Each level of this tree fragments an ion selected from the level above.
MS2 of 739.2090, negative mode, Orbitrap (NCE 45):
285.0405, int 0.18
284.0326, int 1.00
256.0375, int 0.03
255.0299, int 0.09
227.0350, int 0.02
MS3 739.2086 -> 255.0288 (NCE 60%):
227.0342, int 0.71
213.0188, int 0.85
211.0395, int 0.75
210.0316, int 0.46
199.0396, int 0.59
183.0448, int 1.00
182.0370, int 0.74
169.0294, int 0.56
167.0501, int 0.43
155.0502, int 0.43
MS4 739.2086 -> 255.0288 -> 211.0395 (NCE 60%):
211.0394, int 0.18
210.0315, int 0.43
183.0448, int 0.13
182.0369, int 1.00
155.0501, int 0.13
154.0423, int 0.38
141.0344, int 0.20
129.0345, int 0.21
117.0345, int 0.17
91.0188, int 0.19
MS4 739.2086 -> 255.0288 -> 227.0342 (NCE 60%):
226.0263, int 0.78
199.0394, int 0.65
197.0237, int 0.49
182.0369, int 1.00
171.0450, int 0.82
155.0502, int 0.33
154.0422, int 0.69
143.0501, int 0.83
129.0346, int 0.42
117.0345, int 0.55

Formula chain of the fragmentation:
C33H39O19- -(C19H32O14)-> C14H7O5- -(CO2)-> C13H7O3-
C33H39O19- -(C19H32O14)-> C14H7O5- -(CO)-> C13H7O4-
Note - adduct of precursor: [M-H]-
Top-ranked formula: C33H40O19
Any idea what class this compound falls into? Flavonoids / Flavonoid glycosides
Biosynthetic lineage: Shikimates and Phenylpropanoids > Flavonoids > Flavonols
Putative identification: Clitorin
Annotation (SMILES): CC1OC(OCC2OC(Oc3c(-c4ccc(O)cc4)oc4cc(O)cc(O)c4c3=O)C(OC3OC(C)C(O)C(O)C3O)C(O)C2O)C(O)C(O)C1O
